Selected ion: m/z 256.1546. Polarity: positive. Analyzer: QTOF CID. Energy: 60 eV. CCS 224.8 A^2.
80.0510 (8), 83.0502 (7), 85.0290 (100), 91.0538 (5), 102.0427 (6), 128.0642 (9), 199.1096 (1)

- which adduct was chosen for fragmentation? [M+H]+
- Candidate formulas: C13H21NO4 (+1.0 ppm), C11H23F2NOS (+1.9 ppm), C14H17N5 (-4.2 ppm), C8H22ClN5O2 (+4.4 ppm), C11H18FN5O (-8.7 ppm); 8 CHNOPSFCl formulas within 10 ppm
- Give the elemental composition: C13H21NO4
- Main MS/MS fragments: 85.0290 C4H5O2+; 83.0502 C5H7O+; 80.0510 C5H6N+
- Structural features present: carboxylic acid, amide
- Compound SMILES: O=C(C1CC1OCC)N(CC(C)C(=O)O)C1CC1
